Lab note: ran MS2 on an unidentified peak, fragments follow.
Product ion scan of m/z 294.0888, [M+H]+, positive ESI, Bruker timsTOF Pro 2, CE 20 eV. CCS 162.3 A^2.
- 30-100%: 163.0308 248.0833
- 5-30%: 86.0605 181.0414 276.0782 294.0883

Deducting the [M+H]+ adduct from the precursor gives 294.0888 - 1.0073 = 293.0815 Da.
A 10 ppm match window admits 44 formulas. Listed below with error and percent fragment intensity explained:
C14H16NO4P -0.6 ppm, 100%
C13H12FN3O4 +1.2 ppm, 100%
C15H16ClNO3 -1.2 ppm, 100%
C16H11N3O3 +5.1 ppm, 100%
C13H15N3O3S -6.4 ppm, 100%
No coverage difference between C13H12FN3O4 and C16H11N3O3 was observed; formula = C13H12FN3O4 (+1.2 ppm, RDBE 9).
The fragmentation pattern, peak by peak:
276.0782 C13H11FN3O3+, loss of water (H2O)
248.0833 C12H11FN3O2+, loss of formic acid (or H2O + CO) (CH2O2)
163.0308 C8H4FN2O+, loss of C5H9NO3
86.0605 C4H8NO+, loss of C9H5FN2O3
Suggested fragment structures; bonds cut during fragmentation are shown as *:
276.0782 *C(=O)C1COCCN1C(=O)c1cc(F)cc2[nH]cnc12
248.0833 *C1COCCN1C(=O)c1cc(F)cc2[nH]cnc12
163.0308 *C(=O)c1cc(F)cc2[nH]cnc12
86.0605 *C1COCCN1*
Answer: C13H12FN3O4, O=C(O)C1COCCN1C(=O)c1cc(F)cc2[nH]cnc12
